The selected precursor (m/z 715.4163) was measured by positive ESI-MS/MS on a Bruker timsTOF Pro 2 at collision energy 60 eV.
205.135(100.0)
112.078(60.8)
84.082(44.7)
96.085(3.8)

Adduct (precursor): [2M+H]+
Give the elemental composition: C20H27N3O3
List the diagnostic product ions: 84.082 = tetrahydropyridinium (piperidine type)
Annotated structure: CC(NC(=O)C1CCC1)C(=O)N1CCC(C(=O)Nc2ccccc2)CC1
